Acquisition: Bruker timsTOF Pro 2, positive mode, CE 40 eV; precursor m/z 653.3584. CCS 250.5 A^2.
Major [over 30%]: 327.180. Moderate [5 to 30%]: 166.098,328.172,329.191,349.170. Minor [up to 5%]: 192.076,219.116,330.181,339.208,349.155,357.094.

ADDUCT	[2M+H]+
FORMULA	C18H22N4O2
FRAGMENTS	327.180 C18H23N4O2+, 192.076 C9H10N3O2+, 166.098 C8H12N3O+
SMILES	CCc1ccccc1CNC(=O)Nc1ccnc(C(=O)N(C)C)c1
